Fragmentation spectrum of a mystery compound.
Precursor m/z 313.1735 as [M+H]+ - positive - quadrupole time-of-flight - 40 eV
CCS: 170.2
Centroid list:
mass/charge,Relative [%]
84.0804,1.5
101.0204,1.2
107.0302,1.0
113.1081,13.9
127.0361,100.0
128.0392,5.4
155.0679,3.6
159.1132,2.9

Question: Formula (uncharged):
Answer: C16H22F2N2O2
Question: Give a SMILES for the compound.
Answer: CCC(c1ccc(F)cc1F)N1CCN(C(C)C(=O)O)CC1
Question: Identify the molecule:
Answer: 2-{4-[1-(2,4-difluorophenyl)propyl]piperazin-1-yl}propanoic acid
